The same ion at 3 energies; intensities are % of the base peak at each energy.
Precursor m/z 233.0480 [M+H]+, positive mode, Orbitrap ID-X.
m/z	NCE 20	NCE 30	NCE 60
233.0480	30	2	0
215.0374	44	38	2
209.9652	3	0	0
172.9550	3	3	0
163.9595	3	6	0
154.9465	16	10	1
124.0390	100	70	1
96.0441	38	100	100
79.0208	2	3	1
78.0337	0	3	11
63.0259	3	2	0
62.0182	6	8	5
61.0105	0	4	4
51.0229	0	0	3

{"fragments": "215.0374 C12H8ClN2+, 78.0337 C5H4N+", "formula": "C12H9ClN2O", "class": "Benzenoids > Benzene and substituted derivatives > Anilides", "smiles": "O=C(Nc1cccc(Cl)c1)c1ccccn1"}
